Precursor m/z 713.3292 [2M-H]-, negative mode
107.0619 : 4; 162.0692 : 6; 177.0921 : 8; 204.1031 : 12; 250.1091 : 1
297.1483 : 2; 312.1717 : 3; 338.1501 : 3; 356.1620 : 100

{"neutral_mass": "357.1689", "formula": "C19H23N3O4", "fragments": "356.1620 C19H22N3O4-, 204.1031 C12H14NO2-, 177.0921 C11H13O2-", "smiles": "COc1cc2c(cc1OC)C(CC(=O)O)N(Cc1nccnc1C)CC2", "name": "2-{6,7-dimethoxy-2-[(3-methylpyrazin-2-yl)methyl]-1,2,3,4-tetrahydroisoquinolin-1-yl}acetic acid", "instrument": "Bruker timsTOF Pro 2", "collision_energy": "40 eV", "ccs": "265.6"}
